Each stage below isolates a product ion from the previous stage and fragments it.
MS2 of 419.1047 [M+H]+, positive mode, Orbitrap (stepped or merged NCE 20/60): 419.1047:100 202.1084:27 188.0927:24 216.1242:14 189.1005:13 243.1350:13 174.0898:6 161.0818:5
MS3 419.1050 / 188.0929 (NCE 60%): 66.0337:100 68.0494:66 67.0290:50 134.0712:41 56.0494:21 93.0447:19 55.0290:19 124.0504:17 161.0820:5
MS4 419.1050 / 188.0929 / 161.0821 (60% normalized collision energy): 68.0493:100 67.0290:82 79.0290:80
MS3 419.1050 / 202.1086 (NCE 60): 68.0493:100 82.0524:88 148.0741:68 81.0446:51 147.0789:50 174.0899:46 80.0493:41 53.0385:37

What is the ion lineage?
C18H20ClN6O2S+, minus C9H10ClNO2S gives C9H10N5+, minus CHN gives C8H9N4+
C18H20ClN6O2S+, minus C8H8ClNO2S gives C10H12N5+
Which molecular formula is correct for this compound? C18H19ClN6O2S
Deduced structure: c1(N2CCN(S(=O)(=O)c3cccc(Cl)c3)CC2)cnn2c(C3CC3)nnc2c1
Give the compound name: 1-(3-CHLOROBENZENESULFONYL)-4-{3-CYCLOPROPYL-[1,2,4]TRIAZOLO[4,3-B]PYRIDAZIN-7-YL}PIPERAZINE
